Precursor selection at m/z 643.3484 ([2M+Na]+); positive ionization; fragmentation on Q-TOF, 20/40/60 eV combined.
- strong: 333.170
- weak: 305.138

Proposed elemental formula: C18H22N4O. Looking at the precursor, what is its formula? C36H44N8NaO2+. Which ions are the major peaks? 333.170 C18H22N4NaO+. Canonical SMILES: O=C(NCc1nncn1C1CC1)C1(Cc2ccccc2)CCC1.
